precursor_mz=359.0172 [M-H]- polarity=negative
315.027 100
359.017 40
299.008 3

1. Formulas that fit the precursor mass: C16H12N2O4S2 (+1.7 ppm), C15H17ClO4S2 (-3.3 ppm), C12H11F2N4O3PS (-3.5 ppm), C19H6ClFN4O (+8.5 ppm); 170 CHNOPSFCl formulas within 10 ppm
2. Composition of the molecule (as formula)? C16H12N2O4S2
3. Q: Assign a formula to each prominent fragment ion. 315.027 C15H11N2O2S2-, 299.008 C15H9NO2S2-
4. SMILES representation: NS(=O)(=O)c1ccc(-c2csc(-c3cccc(C(=O)O)c3)n2)cc1
5. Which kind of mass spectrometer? Bruker timsTOF Pro 2
6. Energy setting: 20 eV
7. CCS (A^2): 196.2
